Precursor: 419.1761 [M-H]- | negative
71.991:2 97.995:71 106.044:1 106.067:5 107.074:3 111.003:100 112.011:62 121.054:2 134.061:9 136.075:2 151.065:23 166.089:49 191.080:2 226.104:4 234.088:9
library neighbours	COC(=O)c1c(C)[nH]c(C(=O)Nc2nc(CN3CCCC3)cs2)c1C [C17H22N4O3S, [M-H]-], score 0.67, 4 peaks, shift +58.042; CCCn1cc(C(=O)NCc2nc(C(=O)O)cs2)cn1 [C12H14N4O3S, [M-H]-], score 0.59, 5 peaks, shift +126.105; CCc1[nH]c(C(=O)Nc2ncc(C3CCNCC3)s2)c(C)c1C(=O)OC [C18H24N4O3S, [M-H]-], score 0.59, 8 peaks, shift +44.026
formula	C20H28N4O4S
groups	ester, amide, methoxy, tertiary amine, morpholine, thiazole
smiles	CCc1[nH]c(C(=O)Nc2nc(CN3CC(C)OC(C)C3)cs2)c(C)c1C(=O)OC
instrument	Bruker timsTOF Pro 2
collision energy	60 eV
ccs	216.6
